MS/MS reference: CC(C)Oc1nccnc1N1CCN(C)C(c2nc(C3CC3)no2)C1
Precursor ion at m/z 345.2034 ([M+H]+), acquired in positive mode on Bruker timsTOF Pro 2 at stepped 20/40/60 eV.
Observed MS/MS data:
{"masses": [82.066, 83.063, 98.085, 112.051, 136.051, 144.056, 150.067, 162.067, 163.063, 178.085, 193.109, 235.157], "heights": [21, 4, 5, 4, 7, 3, 4, 10, 4, 14, 44, 100]}
